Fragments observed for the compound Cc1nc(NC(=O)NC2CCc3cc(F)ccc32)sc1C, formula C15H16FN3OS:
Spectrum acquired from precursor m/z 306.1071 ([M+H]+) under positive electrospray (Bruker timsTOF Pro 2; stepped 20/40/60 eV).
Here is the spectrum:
87.0273 36
109.0458 115 C7H6F+
115.0553 219
129.0490 265
133.0457 119 C9H6F+
135.0613 999 C9H8F+
155.0281 111 C6H7N2OS+
172.0544 265 C6H10N3OS+
